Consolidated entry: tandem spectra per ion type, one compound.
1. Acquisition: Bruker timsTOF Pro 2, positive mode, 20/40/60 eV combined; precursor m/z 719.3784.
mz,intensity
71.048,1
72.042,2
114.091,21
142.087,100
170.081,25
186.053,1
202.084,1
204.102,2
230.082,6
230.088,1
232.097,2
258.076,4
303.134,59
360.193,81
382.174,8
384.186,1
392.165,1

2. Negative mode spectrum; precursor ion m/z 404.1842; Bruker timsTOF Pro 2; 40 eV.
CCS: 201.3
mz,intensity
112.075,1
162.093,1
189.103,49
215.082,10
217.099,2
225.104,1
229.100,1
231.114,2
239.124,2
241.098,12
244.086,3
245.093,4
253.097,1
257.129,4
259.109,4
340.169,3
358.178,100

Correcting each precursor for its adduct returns 359.1856 from 719.3784 as [2M+H]+, 359.1860 from 404.1842 as [M+HCOO]-.
FORMULA	C19H25N3O4
FRAGMENTS	from the [2M+H]+ precursor, 360.193 C19H26N3O4+, 303.134 C16H19N2O4+, 170.081 C8H12NO3+, 142.087 C7H12NO2+, 114.091 C6H12NO+
SMILES	Cc1ccc(C(=O)NC2CC2)cc1NC(=O)C1CCC(C(=O)N(C)C)O1
